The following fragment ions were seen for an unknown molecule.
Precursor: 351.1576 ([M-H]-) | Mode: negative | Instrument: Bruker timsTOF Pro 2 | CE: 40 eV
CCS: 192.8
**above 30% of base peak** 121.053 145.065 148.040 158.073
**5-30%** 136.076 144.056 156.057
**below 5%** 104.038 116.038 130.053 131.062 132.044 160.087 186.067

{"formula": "C18H20N6O2", "smiles": "c1ccc(-n2nnnc2C)cc1NCC(=O)Nc1cc(C)ccc1OC"}
